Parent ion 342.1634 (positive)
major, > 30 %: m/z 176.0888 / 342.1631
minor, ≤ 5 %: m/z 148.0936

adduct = [M+H]+
neutral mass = 341.1551
formula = C16H21F2N3O3
smiles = FC(F)CN1CCC(C(=O)Nc2cccc(OCC(N)=O)c2)CC1
name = N-[3-(carbamoylmethoxy)phenyl]-1-(2,2-difluoroethyl)piperidine-4-carboxamide
instrument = Bruker timsTOF Pro 2
collision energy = 20 eV
ccs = 173.2
